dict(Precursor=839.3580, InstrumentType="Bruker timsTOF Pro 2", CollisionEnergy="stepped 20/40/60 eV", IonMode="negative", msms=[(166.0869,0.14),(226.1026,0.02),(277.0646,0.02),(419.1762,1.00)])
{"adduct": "[2M-H]-", "neutral_mass": "420.1831", "formula": "C20H28N4O4S", "smiles": "CCc1[nH]c(C(=O)Nc2nc(CN3CC(C)OC(C)C3)cs2)c(C)c1C(=O)OC"}
